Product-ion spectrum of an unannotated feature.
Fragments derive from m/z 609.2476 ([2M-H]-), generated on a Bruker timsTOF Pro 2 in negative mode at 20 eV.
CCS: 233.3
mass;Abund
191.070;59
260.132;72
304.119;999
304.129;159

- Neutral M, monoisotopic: 305.1263
- What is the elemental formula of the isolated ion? C32H37N2O10-
- Top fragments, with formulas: 304.119 C16H18NO5-
- Give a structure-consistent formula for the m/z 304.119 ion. C16H18NO5-
- Chemical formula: C16H19NO5
- Sum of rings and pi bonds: 8
- functional_groups: carboxylic acid; amide; benzene ring; morpholine
- Give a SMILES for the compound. Cc1cc2c(cc1C)OC(C(=O)N1CCOCC1C(=O)O)C2
- Assigned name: 4-(5,6-dimethyl-2,3-dihydro-1-benzofuran-2-carbonyl)morpholine-3-carboxylic acid
